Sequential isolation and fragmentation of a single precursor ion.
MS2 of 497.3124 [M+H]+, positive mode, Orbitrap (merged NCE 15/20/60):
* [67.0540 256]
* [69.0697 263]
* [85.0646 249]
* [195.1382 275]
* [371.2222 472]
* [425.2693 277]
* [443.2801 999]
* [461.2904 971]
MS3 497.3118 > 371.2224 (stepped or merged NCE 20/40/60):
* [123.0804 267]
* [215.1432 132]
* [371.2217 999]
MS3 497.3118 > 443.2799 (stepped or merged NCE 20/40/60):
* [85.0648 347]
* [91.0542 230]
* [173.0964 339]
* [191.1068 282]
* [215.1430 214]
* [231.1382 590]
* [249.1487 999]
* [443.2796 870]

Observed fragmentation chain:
C27H45O8+ -(C4H14O4)-> C23H31O4+
C27H45O8+ -(H6O3)-> C27H39O5+
FORMULA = C27H44O8
CLASS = Steroids and steroid derivatives / Bile acids, alcohols and derivatives
NP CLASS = Terpenoids > Steroids > Ecdysteroids
SMILES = C12(O)CCC(C(C)(O)C(O)CCC(C)(O)CO)C1(C)CCC1C2=CC(=O)C2CC(O)C(O)CC21C
